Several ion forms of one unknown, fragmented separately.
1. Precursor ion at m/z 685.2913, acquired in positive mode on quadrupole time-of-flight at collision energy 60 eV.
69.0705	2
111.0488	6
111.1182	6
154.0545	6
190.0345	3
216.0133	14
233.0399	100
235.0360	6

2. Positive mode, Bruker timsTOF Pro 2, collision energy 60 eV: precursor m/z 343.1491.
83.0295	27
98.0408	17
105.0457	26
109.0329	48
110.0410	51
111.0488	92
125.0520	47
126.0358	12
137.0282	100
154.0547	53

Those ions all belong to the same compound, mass 342.1420 from 685.2913 as [2M+H]+, 342.1418 from 343.1491 as [M+H]+.
Which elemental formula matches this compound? C16H23FN2O3S
Identify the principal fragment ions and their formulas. from the [M+H]+ precursor, 125.0520 C6H6FN2+, 110.0410 C6H5FN+
SMILES: CC1(NC(=O)c2ccc(F)c(NS(C)(=O)=O)c2)CCCCCC1
